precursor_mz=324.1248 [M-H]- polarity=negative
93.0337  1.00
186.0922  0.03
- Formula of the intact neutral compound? C19H19NO4
- Translate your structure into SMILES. O=C(O)C1CCCN1C(=O)c1ccc(COc2ccccc2)cc1
- Instrument: Bruker timsTOF Pro 2
- CE: 40 eV
- Collision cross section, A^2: 195.2
